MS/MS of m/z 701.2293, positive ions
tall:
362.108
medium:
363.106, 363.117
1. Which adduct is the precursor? [2M+Na]+
2. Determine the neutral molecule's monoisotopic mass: 339.1195
3. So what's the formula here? C16H16F3N3O2
4. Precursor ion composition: C32H32F6N6NaO4+
5. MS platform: Bruker timsTOF Pro 2
6. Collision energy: 60 eV
7. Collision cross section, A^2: 249.9
